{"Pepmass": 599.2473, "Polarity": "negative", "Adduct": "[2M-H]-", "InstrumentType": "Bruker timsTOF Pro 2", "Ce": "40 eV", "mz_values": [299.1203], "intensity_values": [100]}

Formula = C17H17FN2O2
Fragments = 299.1203 C17H16FN2O2-
